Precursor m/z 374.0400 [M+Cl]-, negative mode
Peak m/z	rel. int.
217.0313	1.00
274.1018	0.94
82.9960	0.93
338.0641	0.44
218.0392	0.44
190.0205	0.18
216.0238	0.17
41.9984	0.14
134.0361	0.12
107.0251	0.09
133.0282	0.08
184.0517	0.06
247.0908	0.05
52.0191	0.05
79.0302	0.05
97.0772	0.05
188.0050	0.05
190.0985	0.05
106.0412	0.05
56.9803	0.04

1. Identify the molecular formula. C14H17N3O3S2
2. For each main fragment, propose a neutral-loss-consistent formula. 338.0641 C14H16N3O3S2-, 274.1018 C14H16N3OS-, 247.0908 C13H15N2OS-, 218.0392 C10H8N3OS-, 217.0313 C10H7N3OS-, 216.0238 C10H6N3OS-, 82.9960 C4H3S-, 41.9984 CNO-
3. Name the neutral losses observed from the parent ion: ClH (hydrogen chloride) to 338.0641
4. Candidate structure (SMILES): CC(C)(C)n1nc2c(c1NC(=O)c1cccs1)CS(=O)(=O)C2
5. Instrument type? Orbitrap ID-X, MSn scans merged into one pseudo-MS2
6. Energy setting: stepped or merged NCE 20/30/40/60
